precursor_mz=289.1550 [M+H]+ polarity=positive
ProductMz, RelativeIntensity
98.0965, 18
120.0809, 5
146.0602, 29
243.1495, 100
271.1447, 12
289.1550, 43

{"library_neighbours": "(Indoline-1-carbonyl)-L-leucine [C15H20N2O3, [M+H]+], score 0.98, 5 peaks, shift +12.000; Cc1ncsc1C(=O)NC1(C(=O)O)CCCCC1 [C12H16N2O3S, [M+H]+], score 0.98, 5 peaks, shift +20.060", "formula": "C16H20N2O3", "smiles": "O=C(NC1(C(=O)O)CCCCC1)N1CCc2ccccc21", "instrument": "Orbitrap ID-X", "collision_energy": "15% (normalized)"}
